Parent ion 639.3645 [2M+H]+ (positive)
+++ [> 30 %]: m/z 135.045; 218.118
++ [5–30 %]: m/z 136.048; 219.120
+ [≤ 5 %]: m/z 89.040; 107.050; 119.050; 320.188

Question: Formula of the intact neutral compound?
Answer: C18H25NO4
Question: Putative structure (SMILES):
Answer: O=C(c1cccc(CO)c1)N1CCC(OCC2CCCO2)CC1
Question: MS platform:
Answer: Bruker timsTOF Pro 2
Question: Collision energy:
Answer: 60 eV
Question: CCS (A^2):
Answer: 254.3
